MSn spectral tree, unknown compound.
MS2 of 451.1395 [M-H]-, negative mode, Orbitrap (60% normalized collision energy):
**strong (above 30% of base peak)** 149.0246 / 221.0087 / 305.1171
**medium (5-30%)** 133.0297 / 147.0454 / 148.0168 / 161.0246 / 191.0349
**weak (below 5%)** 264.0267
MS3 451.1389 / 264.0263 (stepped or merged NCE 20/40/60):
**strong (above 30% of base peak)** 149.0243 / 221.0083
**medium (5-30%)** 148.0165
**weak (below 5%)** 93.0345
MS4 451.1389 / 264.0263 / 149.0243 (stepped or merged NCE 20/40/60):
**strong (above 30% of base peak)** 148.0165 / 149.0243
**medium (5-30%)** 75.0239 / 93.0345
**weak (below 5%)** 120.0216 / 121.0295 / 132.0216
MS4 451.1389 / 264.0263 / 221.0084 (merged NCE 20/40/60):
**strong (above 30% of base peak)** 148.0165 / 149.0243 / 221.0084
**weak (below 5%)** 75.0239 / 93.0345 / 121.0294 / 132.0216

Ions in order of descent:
C25H23O8-, minus C13H15O gives C12H8O7-, minus C4H3O4 gives C8H5O3-
C25H23O8-, minus C13H15O gives C12H8O7-, minus C2H3O gives C10H5O6-
1. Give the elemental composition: C25H24O8
2. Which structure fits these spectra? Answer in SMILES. COC(=O)C1(Cc2ccc3c(c2)C=CC(C)(C)O3)OC(=O)C(OC)=C1c1ccc(O)c(O)c1
